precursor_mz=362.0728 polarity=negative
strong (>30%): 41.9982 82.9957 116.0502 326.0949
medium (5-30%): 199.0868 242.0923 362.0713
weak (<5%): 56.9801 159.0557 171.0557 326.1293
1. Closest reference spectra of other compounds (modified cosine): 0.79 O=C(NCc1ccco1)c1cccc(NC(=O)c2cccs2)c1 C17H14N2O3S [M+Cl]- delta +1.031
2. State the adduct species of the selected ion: [M+Cl]-
3. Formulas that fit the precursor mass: C9H18F5N3O2S (-1.8 ppm), C17H17N3O2S (-2.3 ppm), C17H14FN3O3 (+4.5 ppm); 30 CHNOPSFCl formulas within 5 ppm
4. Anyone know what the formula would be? C17H17N3O2S
5. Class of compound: Organoheterocyclic compounds > Indoles and derivatives > Indolecarboxylic acids and derivatives
6. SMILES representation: O=C(NCCCNC(=O)c1cccs1)c1cc2ccccc2[nH]1
7. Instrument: Orbitrap ID-X, MSn scans merged into one pseudo-MS2
8. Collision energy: merged NCE 15/20/40/60
